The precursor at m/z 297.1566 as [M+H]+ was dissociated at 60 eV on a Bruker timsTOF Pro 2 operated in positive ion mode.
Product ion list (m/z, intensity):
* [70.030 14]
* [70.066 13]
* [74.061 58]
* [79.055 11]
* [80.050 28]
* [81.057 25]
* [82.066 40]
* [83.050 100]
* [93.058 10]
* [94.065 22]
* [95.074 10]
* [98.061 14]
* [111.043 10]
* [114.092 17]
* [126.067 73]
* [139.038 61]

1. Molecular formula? C13H20N4O4
2. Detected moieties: methoxy; urea; morpholine; pyrazole
3. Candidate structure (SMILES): COc1nn(C)cc1NC(=O)N1CCOC2(CCOC2)C1
